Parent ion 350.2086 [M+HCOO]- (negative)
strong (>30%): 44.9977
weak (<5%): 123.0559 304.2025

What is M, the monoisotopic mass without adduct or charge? 305.2103. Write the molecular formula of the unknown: C17H27N3O2. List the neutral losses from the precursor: CH2O2 (formic acid from the adduct) to 304.2025. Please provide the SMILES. Cn1nccc1C1(O)CN(C(=O)CCCC2CCCCC2)C1. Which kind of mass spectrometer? Orbitrap ID-X. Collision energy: 15% (normalized).
